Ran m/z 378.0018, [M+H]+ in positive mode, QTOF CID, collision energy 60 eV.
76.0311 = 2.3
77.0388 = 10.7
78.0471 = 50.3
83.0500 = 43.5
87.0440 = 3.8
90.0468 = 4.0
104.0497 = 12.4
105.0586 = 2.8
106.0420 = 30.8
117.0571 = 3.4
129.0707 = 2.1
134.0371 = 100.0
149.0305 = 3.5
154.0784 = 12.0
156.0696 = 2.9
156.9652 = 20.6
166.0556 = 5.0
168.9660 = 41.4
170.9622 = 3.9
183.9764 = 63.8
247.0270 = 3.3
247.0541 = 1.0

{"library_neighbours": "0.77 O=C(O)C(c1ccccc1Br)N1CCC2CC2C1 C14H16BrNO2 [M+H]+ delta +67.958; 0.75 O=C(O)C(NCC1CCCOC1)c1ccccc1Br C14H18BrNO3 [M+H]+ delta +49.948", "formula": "C13H16BrNO5S", "name": "2-(2-bromophenyl)-2-[(oxolan-3-yl)methanesulfonamido]acetic acid", "smiles": "O=C(O)C(NS(=O)(=O)CC1CCOC1)c1ccccc1Br"}
